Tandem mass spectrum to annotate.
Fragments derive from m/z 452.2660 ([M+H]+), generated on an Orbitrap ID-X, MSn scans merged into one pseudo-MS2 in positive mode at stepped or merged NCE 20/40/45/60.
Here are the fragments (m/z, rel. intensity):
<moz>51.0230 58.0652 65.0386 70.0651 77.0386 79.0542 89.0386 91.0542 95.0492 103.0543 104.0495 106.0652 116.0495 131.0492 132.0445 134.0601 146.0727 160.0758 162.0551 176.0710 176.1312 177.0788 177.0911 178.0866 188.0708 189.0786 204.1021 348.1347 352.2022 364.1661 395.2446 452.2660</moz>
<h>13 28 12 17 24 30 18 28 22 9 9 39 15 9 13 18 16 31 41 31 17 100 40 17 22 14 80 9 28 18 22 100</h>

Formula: C25H33N5O3
Smiles: CNC(=O)N1N=C(c2ccc(N3CCN(C)CC3)cc2)c2cc(OC)c(OC)cc2CC1C
Name: (rac)-BAY1238097
